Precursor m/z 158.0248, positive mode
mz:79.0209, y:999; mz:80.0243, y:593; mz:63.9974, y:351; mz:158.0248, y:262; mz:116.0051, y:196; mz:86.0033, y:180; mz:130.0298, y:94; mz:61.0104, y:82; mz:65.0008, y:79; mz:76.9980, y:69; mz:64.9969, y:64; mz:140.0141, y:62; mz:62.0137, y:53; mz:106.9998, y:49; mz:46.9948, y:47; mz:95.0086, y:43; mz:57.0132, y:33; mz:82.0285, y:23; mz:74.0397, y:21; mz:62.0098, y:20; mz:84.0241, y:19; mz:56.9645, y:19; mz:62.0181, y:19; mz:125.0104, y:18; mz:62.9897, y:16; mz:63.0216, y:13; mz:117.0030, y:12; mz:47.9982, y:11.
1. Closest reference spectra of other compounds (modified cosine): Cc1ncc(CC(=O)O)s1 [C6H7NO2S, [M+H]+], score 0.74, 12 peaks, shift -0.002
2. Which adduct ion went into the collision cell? [M+H]+
3. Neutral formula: C6H4FNO3
4. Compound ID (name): 5-FLUORO-2-HYDROXYNICOTINIC ACID
5. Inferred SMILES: O=C(O)c1cc(F)c[nH]c1=O
6. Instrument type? Orbitrap ID-X
7. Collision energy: merged NCE 20/45
